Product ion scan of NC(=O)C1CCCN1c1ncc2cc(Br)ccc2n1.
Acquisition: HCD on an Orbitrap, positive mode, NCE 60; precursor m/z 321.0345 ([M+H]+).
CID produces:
276.0129 | 100.0; 260.9893 | 10.7; 224.9655 | 8.4; 273.9973 | 6.7; 258.9860 | 6.5; 246.9862 | 3.0; 208.9705 | 2.5; 96.0439 | 2.0
